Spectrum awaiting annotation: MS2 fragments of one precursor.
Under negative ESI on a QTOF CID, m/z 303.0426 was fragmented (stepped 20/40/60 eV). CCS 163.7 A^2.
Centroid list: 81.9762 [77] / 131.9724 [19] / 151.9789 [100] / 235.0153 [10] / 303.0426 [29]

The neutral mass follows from [M-H]- as 303.0426 + 1.0073 = 304.0499 Da.
Even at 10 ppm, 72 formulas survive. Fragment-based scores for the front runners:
C12H11F3N2O2S +1.8 ppm, 100%
C9H12F4N2O3S -2.0 ppm, 100%
C10H14ClN4O3P +2.2 ppm, 100%
C8H13N6O3PS -2.9 ppm, 100%
C10H22ClO2PS2 +3.8 ppm, 100%
Both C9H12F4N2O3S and C12H11F3N2O2S rationalize the MS/MS pattern to the same extent, and the correct formula is C12H11F3N2O2S (+1.8 ppm, RDBE 7).
Peak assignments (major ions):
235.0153 C8H6F3N2OS-, loss of C4H4O
151.9789 C4HF3NS-, loss of C8H9NO2
131.9724 C4F2NS-, loss of C8H10FNO2
81.9762 C3NS-, loss of C9H10F3NO2
Substructures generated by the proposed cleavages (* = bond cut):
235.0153 *C(=O)NC(CC)c1nc(C(F)(F)F)cs1
151.9789 *c1nc(C(F)(F)F)cs1
81.9762 *c1csc(*)n1
These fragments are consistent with N-{1-[4-(trifluoromethyl)-1,3-thiazol-2-yl]propyl}furan-2-carboxamide, C12H11F3N2O2S (CCC(NC(=O)c1ccco1)c1nc(C(F)(F)F)cs1).
